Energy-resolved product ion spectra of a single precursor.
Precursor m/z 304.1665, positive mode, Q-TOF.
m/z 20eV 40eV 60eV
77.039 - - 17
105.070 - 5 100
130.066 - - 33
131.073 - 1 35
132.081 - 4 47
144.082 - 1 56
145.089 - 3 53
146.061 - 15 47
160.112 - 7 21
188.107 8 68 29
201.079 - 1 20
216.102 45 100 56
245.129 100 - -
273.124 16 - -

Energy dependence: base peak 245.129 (C14H17N2O2+) at low CE -> 105.070 (C8H9+) at high CE.
Q: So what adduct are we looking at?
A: [M+H]+
Q: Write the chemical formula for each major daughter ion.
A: 273.124 C15H17N2O3+, 245.129 C14H17N2O2+, 216.102 C13H14NO2+, 201.079 C12H11NO2+, 188.107 C12H14NO+, 160.112 C11H14N+, 146.061 C9H8NO+, 145.089 C10H11N+
Q: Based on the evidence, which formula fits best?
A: C16H21N3O3
Q: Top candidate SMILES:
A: CNC(=O)CNC(=O)C1CCN(c2ccc(C)c(C)c2)C1=O
